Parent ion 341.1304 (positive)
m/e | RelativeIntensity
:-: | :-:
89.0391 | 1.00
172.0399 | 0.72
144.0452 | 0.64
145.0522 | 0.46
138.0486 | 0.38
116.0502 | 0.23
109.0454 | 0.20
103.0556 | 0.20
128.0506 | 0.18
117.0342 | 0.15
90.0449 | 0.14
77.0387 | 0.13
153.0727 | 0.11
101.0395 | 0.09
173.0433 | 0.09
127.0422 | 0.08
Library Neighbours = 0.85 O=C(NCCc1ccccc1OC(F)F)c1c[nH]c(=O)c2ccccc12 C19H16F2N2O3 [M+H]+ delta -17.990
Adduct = [M+H]+
Formula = C19H17FN2O3
Fragments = 145.0522 C9H7NO+, 138.0486 C8H7FO+, 109.0454 C7H6F+, 89.0391 C7H5+, 77.0387 C6H5+
Smiles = O=C(NCCc1ccc(F)c(OC)c1)c1c[nH]c(=O)c2ccccc12
Instrument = Bruker timsTOF Pro 2
Collision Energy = 60 eV
Ccs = 178.3
